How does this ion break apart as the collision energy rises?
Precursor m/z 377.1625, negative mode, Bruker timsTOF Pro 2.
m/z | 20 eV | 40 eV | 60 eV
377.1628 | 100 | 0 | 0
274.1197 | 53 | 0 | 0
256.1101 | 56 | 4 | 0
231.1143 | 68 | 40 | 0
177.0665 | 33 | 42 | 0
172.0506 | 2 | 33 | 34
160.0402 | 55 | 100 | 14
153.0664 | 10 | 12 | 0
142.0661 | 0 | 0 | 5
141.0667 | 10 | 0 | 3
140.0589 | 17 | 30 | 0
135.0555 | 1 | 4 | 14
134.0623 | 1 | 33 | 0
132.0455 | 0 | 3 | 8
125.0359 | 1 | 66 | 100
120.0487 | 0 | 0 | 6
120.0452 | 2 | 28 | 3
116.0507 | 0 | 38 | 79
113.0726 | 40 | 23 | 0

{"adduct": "[M-H]-", "formula": "C21H22N4O3", "smiles": "CC(C)C(NC(=O)CNC(=O)c1ccccc1)c1nc(-c2ccccc2)no1"}
